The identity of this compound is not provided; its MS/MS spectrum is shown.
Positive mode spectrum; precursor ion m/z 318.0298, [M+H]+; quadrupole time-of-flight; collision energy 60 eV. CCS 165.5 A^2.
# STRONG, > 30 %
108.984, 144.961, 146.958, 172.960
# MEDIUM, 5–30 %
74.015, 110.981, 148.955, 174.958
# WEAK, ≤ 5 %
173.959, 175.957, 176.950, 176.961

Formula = C13H13Cl2NO4
Groups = carboxylic acid, amide, methoxy, benzene ring, pyrrolidine, aryl chloride
Smiles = COC1(C(=O)O)CCN(C(=O)c2cccc(Cl)c2Cl)C1
